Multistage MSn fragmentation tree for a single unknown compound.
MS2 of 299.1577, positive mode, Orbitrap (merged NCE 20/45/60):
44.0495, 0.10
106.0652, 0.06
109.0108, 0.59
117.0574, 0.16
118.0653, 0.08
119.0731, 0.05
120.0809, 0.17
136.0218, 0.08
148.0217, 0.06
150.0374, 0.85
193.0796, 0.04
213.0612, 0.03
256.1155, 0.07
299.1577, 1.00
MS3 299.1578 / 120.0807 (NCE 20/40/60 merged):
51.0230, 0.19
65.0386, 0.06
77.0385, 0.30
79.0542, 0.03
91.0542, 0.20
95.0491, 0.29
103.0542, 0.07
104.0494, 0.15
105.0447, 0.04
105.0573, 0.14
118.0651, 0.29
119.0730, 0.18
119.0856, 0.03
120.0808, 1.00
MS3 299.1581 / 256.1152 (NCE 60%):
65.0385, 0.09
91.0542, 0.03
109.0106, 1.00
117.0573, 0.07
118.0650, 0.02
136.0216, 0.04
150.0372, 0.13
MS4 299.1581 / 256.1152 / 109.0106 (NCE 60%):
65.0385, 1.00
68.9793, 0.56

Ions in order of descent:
C18H23N2S+, minus C10H13NS gives C8H10N+
C18H23N2S+, minus C2H5N gives C16H18NS+, minus C10H13N gives C6H5S+
Adduct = [M+H]+
Formula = C18H22N2S
Class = Piperazines
Smiles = Cc1ccc(Sc2ccccc2N2CCNCC2)c(C)c1
Name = Vortioxetine
